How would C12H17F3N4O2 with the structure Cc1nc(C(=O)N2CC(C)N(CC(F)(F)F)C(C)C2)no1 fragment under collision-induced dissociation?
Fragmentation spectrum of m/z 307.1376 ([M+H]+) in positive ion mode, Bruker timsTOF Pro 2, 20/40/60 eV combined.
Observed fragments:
DOMINANT (30-100%) | 140.0699,166.0973 [C8H12N3O+],223.1058 [C9H14F3N2O+],265.1274 [C10H16F3N4O+],307.1381 [C12H18F3N4O2+]
INTERMEDIATE (5-30%) | 92.0312 [C3H4F2N+],96.0813 [C6H10N+],98.0971 [C6H12N+],120.0624 [C5H8F2N+],124.0372 [C4H5F3N+],126.0621,138.1029 [C7H12N3+],165.0638 [C6H8F3N2+],167.0930 [C7H11N4O+],178.0826 [C8H11F3N+],193.0951 [C8H12F3N2+],194.1023 [C8H13F3N2+],195.1105 [C8H14F3N2+],220.1060,248.1010
